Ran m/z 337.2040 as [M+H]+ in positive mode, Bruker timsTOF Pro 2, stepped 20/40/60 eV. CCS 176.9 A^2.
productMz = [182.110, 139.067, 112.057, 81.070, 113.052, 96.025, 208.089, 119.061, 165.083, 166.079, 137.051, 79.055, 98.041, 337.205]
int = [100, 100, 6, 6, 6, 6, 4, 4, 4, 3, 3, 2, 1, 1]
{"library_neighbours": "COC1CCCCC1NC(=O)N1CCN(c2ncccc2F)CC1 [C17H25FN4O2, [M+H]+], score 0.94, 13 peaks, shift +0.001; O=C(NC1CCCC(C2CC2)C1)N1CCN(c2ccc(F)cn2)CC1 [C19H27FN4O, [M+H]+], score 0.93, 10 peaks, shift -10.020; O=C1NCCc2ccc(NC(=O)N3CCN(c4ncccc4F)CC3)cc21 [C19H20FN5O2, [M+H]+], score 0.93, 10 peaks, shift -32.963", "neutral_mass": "336.1962", "formula": "C17H25FN4O2", "rdbe": "7", "smiles": "COC1CCC(NC(=O)N2CCN(c3ncccc3F)CC2)CC1"}
